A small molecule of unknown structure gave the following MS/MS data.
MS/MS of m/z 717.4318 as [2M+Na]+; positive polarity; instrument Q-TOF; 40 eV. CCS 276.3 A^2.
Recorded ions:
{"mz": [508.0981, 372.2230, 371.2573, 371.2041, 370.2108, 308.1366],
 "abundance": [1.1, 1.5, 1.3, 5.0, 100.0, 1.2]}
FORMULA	C19H29N3O3
SMILES	CC(=O)NC(C(=O)N(C)Cc1ccccc1N1CCOCC1)C(C)C
